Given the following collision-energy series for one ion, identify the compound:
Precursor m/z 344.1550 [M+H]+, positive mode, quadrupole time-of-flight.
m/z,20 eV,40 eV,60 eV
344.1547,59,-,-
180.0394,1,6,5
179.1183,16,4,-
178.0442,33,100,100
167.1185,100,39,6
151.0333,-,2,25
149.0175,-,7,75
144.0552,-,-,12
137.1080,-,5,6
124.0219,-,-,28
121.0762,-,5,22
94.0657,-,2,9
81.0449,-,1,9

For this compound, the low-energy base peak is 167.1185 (C9H15N2O+) and the high-energy base peak is 178.0442 (C8H8N3S+).
Which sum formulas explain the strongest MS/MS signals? 179.1183 C10H15N2O+; 178.0442 C8H8N3S+; 167.1185 C9H15N2O+; 151.0333 C7H7N2S+; 149.0175 C7H5N2S+; 144.0552 C8H6N3+; 121.0762 C7H9N2+. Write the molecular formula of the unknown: C17H21N5OS. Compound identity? N-{[(2R,3S)-2-(1-ethyl-1H-pyrazol-5-yl)oxolan-3-yl]methyl}-6-methylthieno[2,3-d]pyrimidin-4-amine. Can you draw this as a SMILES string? n1cnc(NCC2CCOC2c2ccnn2CC)c2cc(C)sc12.
